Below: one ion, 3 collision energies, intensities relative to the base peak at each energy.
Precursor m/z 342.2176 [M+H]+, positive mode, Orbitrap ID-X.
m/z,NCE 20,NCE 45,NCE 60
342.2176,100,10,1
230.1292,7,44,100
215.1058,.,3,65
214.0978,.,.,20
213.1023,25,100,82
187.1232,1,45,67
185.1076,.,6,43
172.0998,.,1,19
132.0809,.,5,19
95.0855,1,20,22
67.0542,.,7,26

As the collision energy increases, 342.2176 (C20H28N3O2+) gives way to 230.1292 (C13H16N3O+) as the dominant ion.
FRAGMENTS	230.1292 C13H16N3O+, 214.0978 C12H12N3O+, 213.1023 C13H13N2O+, 187.1232 C12H15N2+, 185.1076 C12H13N2+, 172.0998 C11H12N2+, 95.0855 C7H11+, 67.0542 C5H7+
FORMULA	C20H27N3O2
SMILES	CCc1nc2ccc(C(=O)NC3CCC(CO)CC3)cc2nc1CC
NAME	2,3-diethyl-N-[(1s,4s)-4-(hydroxymethyl)cyclohexyl]quinoxaline-6-carboxamide
